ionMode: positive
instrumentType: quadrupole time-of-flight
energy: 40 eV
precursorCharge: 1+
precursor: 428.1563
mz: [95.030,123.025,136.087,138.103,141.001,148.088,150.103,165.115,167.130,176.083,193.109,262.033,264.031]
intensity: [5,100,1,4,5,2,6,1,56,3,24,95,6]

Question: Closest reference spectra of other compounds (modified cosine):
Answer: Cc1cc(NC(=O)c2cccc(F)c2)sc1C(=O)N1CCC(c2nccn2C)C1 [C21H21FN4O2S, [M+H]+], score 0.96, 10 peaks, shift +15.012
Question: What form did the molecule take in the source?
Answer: [M+H]+
Question: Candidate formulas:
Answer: C19H29Cl2F2NO3 (-0.5 ppm), C21H25N5OS2 (-2.4 ppm), C21H22FN5O2S (+2.8 ppm), C20H24ClF2N3O3 (+3.7 ppm), C22H23FN3O3P (+6.8 ppm); 177 CHNOPSFCl formulas within 10 ppm
Question: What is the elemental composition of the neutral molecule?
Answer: C21H22FN5O2S
Question: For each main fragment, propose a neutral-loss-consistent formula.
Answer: 262.033 C13H9FNO2S+; 193.109 C9H13N4O+; 123.025 C7H4FO+; 95.030 C6H4F+
Question: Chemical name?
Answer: 3-fluoro-N-{4-methyl-5-[3-(5-methyl-1H-1,2,4-triazol-3-yl)piperidine-1-carbonyl]thiophen-2-yl}benzamide
Question: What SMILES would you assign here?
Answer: Cc1nc(C2CCCN(C(=O)c3sc(NC(=O)c4cccc(F)c4)cc3C)C2)n[nH]1
